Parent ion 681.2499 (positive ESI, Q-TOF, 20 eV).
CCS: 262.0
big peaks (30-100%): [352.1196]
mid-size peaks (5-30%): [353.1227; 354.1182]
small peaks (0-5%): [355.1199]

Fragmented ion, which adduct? [2M+Na]+. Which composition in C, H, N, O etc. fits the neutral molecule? C15H23NO5S.
